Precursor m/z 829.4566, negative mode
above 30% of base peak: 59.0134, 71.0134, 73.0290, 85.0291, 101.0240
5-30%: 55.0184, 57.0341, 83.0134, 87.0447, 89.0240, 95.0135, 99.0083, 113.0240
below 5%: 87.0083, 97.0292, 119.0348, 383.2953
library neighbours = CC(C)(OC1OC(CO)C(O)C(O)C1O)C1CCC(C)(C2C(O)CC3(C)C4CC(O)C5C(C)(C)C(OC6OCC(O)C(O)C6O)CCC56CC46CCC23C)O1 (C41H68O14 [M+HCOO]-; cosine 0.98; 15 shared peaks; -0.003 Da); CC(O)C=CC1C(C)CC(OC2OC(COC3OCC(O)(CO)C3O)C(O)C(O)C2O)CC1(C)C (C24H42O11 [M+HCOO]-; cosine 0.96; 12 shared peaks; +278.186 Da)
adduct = [M+HCOO]-
formula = C41H68O14
fragments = 101.0240 C4H5O3-; 85.0291 C4H5O2-; 73.0290 C3H5O2-; 71.0134 C3H3O2-; 59.0134 C2H3O2-
class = Steroidal glycosides
smiles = C1(C2(C)CCC(C(C)(C)O)O2)C(O)CC2(C)C3CC(O)C4C(C)(C)C(OC5OCC(O)C(O)C5OC5OC(CO)C(O)C(O)C5O)CCC45CC35CCC12C
name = Astragaloside III
main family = Fabaceae
instrument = Orbitrap ID-X
collision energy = 60% (normalized)
